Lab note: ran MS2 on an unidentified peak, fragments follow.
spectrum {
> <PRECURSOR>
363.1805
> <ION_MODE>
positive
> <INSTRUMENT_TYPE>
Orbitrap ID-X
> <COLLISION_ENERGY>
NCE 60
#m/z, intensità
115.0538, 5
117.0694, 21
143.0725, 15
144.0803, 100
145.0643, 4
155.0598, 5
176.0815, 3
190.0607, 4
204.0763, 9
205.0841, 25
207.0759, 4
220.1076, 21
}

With [M+H]+ as the ion type, we get M = 363.1805 - 1.0073 = 362.1732.
Formula: C21H22N4O2, -2.9 ppm, RDBE 13 (one of 35 candidates at 5 ppm).
What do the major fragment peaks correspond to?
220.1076 C11H14N3O2+, loss of C10H9N
205.0841 C10H11N3O2+, loss of C11H12N
204.0763 C10H10N3O2+, loss of C11H13N
155.0598 C10H7N2+, loss of C11H16N2O2
144.0803 C10H10N+, loss of C11H13N3O2
143.0725 C10H9N+, loss of C11H14N3O2
115.0538 C9H7+, loss of C12H16N4O2
Formula C21H22N4O2 - structure Cc1noc2nc(C(C)C)cc(C(=O)NCCc3c[nH]c4ccccc34)c12.
